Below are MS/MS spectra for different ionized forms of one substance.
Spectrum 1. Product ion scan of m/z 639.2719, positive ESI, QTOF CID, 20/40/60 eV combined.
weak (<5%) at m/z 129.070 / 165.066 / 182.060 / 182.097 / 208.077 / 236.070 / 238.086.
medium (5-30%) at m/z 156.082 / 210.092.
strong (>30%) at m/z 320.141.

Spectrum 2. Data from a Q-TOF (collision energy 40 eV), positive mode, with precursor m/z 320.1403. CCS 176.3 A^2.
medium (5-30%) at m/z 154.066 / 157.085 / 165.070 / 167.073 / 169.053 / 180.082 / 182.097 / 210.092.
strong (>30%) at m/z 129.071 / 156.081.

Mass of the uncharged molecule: 319.1323 from 639.2719 as [2M+H]+; 319.1330 from 320.1403 as [M+H]+.
Formula	C19H17N3O2
Fragments	from the [2M+H]+ precursor, 320.141 C19H18N3O2+; 210.092 C14H12NO+; 156.082 C11H10N+
Smiles	O=C1CC(c2nc(C3CC3)no2)CN1c1cccc2ccccc12
Name	4-(3-cyclopropyl-1,2,4-oxadiazol-5-yl)-1-(naphthalen-1-yl)pyrrolidin-2-one
